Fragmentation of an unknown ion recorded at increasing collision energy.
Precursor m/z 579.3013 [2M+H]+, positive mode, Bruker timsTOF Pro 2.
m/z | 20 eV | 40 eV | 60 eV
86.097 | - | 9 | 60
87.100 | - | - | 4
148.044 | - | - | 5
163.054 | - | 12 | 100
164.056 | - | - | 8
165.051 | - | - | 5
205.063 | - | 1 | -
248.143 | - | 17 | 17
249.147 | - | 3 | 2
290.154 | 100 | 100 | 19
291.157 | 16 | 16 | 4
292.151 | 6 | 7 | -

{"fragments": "86.097 C5H12N+", "formula": "C12H23N3O3S", "smiles": "CC(=O)N1CCCN(S(=O)(=O)N2CCCCC2)CC1"}
